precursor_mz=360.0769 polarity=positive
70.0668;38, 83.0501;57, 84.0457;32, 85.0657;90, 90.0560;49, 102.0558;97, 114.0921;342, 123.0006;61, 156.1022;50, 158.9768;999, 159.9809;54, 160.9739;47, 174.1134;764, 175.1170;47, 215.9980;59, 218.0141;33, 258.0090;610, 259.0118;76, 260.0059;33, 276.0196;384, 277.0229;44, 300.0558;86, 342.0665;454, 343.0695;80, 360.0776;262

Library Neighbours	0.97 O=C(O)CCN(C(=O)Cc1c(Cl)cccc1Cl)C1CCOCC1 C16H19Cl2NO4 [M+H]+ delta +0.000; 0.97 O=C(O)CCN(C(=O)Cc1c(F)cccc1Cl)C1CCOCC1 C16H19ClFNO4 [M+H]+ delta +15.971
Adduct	[M+H]+
Neutral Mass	359.0691
Formula	C16H19Cl2NO4
Precursor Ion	C16H20Cl2NO4+
Fragments	342.0665 C16H18Cl2NO3+; 276.0196 C11H12Cl2NO3+; 258.0090 C11H10Cl2NO2+; 174.1134 C8H16NO3+; 158.9768 C7H5Cl2+
Neutral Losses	H2O (water) to 342.0665
Smiles	C(CN(C(=O)Cc1ccc(Cl)c(Cl)c1)C1CCOCC1)C(=O)O
Instrument	Bruker timsTOF Pro 2
Collision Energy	20/40/60 eV combined
Ccs	179.9
